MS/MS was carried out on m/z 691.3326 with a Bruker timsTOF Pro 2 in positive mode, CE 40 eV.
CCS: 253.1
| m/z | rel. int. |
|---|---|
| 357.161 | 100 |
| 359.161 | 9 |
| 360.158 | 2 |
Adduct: [2M+Na]+
Neutral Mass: 334.1715
Formula: C18H26N2O2S
